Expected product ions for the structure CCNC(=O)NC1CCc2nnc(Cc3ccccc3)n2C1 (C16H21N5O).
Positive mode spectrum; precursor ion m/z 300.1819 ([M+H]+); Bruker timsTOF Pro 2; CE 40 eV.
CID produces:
mz,intensity
255.124,100
177.078,74
212.119,36
134.072,25
91.055,15
173.095,8
186.103,8
160.088,7
229.145,5
68.050,4
172.087,3
108.056,3
145.076,3
95.061,2
Ion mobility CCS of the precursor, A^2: 171.5
